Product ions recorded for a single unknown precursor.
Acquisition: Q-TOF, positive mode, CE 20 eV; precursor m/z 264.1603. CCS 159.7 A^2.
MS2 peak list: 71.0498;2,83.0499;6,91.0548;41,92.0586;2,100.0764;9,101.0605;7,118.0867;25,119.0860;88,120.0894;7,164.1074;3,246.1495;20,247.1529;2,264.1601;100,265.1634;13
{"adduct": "[M+H]+", "formula": "C15H21NO3", "smiles": "CCC(C(=O)NC1(CO)CCOC1)c1ccccc1"}
